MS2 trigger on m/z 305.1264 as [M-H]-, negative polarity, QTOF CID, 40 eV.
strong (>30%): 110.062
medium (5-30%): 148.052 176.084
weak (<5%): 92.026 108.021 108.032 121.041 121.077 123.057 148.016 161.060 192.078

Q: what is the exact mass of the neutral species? 306.1328
Calculated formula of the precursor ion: C14H17N4O4-
Assign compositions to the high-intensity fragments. 148.052 C7H6N3O-; 110.062 C6H8NO-; 108.021 C4H2N3O-
Assign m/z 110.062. C6H8NO-
m/z 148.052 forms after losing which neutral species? C7H11NO3
Which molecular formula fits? C14H18N4O4
Calculate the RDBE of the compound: 8
Substructure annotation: carboxylic acid; amide; pyrazole
Write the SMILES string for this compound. CC(C)c1cc(C(=O)Nc2cnn(C(C)(C)C(=O)O)c2)no1
